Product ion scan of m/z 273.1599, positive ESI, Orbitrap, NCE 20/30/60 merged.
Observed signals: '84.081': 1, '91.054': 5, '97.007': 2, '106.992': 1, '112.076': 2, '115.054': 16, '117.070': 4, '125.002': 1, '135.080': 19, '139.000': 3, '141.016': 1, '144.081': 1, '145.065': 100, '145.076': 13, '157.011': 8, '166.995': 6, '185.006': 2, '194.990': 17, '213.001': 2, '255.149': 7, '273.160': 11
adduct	[M+H]+
candidate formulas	C16H20N2O2 (+0.5 ppm), C9H20N8S (-2.0 ppm), C11H23F3N2S (-2.9 ppm), C13H21FN2O3 (-3.7 ppm), C11H21ClN6 (+3.7 ppm); 8 CHNOPSFCl formulas within 5 ppm
formula	C16H20N2O2
fragments	255.149 C16H19N2O+, 145.076 C9H9N2+, 145.065 C10H9O+, 115.054 C9H7+, 91.054 C7H7+
neutral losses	H2O (water) to 255.149
diagnostic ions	91.054 = benzyl/tropylium
smiles	C(=O)(NC1CCCCNC1=O)c1ccc2c(c1)CCC2
